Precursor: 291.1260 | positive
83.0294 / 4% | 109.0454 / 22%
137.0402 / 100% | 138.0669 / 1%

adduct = [M+H]+
candidate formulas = C14H15FN4O2 (+2.8 ppm), C6H20ClFN8S (-5.8 ppm), C9H18N6O3S (+9.0 ppm); 30 CHNOPSFCl formulas within 10 ppm
formula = C14H15FN4O2
diagnostic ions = 109.0454 = fluorobenzyl
smiles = Cc1cccc(C(=O)NC2CCOC2c2ncn[nH]2)c1F
instrument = Bruker timsTOF Pro 2
collision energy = 40 eV
ccs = 164.1
